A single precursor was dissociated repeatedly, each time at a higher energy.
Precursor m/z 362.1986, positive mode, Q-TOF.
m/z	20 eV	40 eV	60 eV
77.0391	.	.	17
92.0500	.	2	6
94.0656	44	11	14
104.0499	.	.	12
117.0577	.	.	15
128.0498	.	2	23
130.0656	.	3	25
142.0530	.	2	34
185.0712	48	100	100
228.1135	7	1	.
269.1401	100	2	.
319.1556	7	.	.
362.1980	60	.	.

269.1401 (C15H17N4O+) is most intense at low collision energy but is overtaken by 185.0712 (C11H9N2O+) at high collision energy.
1. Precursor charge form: [M+H]+
2. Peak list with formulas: 269.1401 C15H17N4O+, 185.0712 C11H9N2O+, 142.0530 C9H6N2+, 130.0656 C9H8N+, 128.0498 C9H6N+, 117.0577 C8H7N+, 104.0499 C7H6N+, 94.0656 C6H8N+
3. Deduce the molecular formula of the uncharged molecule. C21H23N5O
4. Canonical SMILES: Cc1cn(-c2ccccc2)nc1C(=O)N1CCN(Cc2cccnc2)CC1
